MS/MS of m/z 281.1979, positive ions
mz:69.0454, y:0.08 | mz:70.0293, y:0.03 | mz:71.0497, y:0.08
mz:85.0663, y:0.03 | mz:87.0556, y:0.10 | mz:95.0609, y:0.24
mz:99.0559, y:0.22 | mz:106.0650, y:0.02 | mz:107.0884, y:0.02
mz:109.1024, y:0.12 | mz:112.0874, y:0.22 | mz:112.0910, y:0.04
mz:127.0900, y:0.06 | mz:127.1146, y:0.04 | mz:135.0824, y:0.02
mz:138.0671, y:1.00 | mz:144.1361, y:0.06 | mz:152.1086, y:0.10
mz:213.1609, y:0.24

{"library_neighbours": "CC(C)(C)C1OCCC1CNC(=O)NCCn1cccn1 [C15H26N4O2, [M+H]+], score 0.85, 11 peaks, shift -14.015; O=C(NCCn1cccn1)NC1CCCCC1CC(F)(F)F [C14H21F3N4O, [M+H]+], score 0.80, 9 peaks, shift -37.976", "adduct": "[M+H]+", "neutral_mass": "280.1899", "formula": "C14H24N4O2", "name": "3-{[(2R,3R)-2-(propan-2-yl)oxolan-3-yl]methyl}-1-[2-(1H-pyrazol-1-yl)ethyl]urea", "smiles": "C(NC(=O)NCCn1cccn1)C1CCOC1C(C)C", "instrument": "Bruker timsTOF Pro 2", "collision_energy": "40 eV", "ccs": "166.8"}
